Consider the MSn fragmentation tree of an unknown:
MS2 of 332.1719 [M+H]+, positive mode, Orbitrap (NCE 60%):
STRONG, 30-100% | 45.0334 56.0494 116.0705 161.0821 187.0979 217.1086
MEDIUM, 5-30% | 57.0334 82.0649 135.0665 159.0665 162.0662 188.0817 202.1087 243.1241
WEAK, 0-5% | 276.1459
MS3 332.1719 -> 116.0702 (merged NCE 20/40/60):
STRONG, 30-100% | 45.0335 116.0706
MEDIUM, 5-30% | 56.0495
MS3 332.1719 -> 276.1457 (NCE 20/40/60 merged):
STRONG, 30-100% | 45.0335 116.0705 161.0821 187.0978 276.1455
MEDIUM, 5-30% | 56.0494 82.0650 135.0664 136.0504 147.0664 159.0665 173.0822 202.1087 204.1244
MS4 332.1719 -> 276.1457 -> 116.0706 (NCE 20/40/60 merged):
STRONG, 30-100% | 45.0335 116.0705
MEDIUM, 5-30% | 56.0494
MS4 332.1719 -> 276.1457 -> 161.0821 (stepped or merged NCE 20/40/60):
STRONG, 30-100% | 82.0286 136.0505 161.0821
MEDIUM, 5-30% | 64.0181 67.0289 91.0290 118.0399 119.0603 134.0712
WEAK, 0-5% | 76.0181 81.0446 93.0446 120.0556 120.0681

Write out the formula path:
C16H22N5O3+ -(C11H12N4O)-> C5H10NO2+
C16H22N5O3+ -(C3H4O)-> C13H18N5O2+ -(C8H8N4)-> C5H10NO2+
C16H22N5O3+ -(C3H4O)-> C13H18N5O2+ -(C5H9NO2)-> C8H9N4+
formula	C16H21N5O3
smiles	CCc1nc(-c2ccc(N3CCN(C(=O)COC)CC3)nc2)no1
